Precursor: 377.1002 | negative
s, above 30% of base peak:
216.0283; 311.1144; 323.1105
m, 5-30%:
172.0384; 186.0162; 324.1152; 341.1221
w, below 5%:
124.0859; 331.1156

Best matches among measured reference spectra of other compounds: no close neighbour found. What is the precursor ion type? [M+Cl]-. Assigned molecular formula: C15H17F3N4O2. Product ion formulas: 341.1221 C15H16F3N4O2-; 323.1105 C15H14F3N4O-; 311.1144 C14H14F3N4O-; 216.0283 C9H5F3NO2-; 172.0384 C8H5F3N-; 124.0859 C6H10N3-. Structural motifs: alcohol; urea; benzene ring; pyrazole; aryl fluoride. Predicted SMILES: CC(C)n1nccc1NC(=O)NC(CO)c1cc(F)c(F)c(F)c1. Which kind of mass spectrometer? Bruker timsTOF Pro 2. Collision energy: 20 eV. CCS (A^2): 276.4.
